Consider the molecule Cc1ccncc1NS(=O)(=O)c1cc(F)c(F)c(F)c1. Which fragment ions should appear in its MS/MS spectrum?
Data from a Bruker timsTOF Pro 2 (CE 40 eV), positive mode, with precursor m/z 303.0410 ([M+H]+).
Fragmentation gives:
79.042 32
80.050 137
81.058 52
107.061 87
108.069 999
Ion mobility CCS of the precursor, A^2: 162.8
